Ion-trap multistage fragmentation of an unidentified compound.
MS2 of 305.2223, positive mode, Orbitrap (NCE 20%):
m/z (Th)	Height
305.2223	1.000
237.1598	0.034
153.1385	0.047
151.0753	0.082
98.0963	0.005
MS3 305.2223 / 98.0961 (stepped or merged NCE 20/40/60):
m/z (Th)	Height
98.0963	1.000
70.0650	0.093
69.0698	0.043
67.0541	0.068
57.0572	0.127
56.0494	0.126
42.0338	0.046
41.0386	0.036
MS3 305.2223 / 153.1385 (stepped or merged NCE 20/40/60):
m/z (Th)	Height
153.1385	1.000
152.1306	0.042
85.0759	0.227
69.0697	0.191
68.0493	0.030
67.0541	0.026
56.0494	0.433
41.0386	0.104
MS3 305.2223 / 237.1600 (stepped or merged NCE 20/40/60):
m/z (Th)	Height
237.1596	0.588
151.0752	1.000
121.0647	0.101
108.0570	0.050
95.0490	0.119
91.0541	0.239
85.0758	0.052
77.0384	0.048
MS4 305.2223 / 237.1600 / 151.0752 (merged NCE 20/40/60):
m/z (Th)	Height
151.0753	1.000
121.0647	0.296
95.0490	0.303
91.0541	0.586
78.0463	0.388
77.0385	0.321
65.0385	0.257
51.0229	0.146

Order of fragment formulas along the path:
C18H29N2O2+, minus C12H17NO2 gives C6H12N+
C18H29N2O2+, minus C9H12O2 gives C9H17N2+
C18H29N2O2+, minus C5H8 gives C13H21N2O2+, minus C4H10N2 gives C9H11O2+
adduct	[M+H]+
formula	C18H28N2O2
smiles	COc1cc(CN2CCN(C3CCCC3)CC2)cc(OC)c1
